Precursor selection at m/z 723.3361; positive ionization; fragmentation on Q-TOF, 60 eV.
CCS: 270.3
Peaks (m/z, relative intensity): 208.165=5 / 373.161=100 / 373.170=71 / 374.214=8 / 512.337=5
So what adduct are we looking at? [2M+Na]+. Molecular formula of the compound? C20H22N4O2.
